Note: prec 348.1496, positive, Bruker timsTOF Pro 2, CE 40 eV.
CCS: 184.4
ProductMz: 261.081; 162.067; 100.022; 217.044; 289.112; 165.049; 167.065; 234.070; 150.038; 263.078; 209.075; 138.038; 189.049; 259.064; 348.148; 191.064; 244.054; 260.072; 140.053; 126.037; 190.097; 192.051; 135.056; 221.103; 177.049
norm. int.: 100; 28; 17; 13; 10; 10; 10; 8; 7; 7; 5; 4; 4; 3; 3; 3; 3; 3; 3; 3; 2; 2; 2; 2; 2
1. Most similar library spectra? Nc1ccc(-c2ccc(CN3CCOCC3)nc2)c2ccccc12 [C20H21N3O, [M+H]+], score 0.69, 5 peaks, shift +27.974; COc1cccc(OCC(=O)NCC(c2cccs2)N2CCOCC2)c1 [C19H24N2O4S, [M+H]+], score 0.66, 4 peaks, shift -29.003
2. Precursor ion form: [M+H]+
3. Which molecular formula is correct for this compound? C16H21N5O2S
4. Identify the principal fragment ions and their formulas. 261.081 C12H13N4OS+, 162.067 C8H8N3O+, 100.022 C4H6NS+
5. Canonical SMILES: c1(OCC)cc(N2CCC(NC(C)=O)(c3nc(C)cs3)C2)ncn1
